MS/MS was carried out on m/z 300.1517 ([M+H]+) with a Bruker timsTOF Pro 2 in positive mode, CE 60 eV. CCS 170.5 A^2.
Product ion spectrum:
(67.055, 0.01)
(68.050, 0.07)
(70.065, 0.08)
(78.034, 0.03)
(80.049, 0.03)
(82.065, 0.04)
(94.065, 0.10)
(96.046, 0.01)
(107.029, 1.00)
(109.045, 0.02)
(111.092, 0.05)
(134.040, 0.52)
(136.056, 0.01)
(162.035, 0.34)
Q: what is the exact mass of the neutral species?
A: 299.1434
Q: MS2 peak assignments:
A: 162.035 C9H5FNO+; 134.040 C8H5FN+; 111.092 C6H11N2+; 94.065 C6H8N+; 82.065 C5H8N+; 78.034 C5H4N+; 70.065 C4H8N+; 68.050 C4H6N+
Q: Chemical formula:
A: C17H18FN3O
Q: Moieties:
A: amide, tertiary amine, benzene ring, indole, pyrrolidine, aryl fluoride
Q: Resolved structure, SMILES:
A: O=C(c1cc2c(F)cccc2[nH]1)N1CCC(N2CC=CC2)C1
